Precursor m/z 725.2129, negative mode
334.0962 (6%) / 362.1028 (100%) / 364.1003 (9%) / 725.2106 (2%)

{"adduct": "[2M-H]-", "formula": "C16H18ClN5O3", "precursor_ion": "C32H35Cl2N10O6-", "fragments": "362.1028 C16H17ClN5O3-", "name": "3-{1-[2-chloro-4-(1H-1,2,3,4-tetrazol-1-yl)benzoyl]piperidin-2-yl}propanoic acid", "smiles": "O=C(c1ccc(-n2cnnn2)cc1Cl)N1CCCCC1CCC(=O)O", "instrument": "Bruker timsTOF Pro 2", "collision_energy": "20 eV", "ccs": "240.3"}
